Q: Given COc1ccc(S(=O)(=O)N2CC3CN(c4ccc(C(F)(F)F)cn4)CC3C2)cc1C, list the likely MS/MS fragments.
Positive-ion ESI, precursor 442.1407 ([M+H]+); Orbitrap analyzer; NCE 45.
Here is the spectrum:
'44.049' '10'; '82.065' '3'; '91.054' '15'; '94.065' '5'; '95.073' '6'; '109.065' '5'; '121.065' '3'; '137.060' '46'; '139.075' '25'; '149.071' '74'; '175.048' '3'; '185.027' '100'; '189.063' '14'; '213.064' '4'; '214.071' '5'; '227.079' '5'; '240.087' '3'; '256.106' '4'; '422.134' '18'; '442.141' '27'
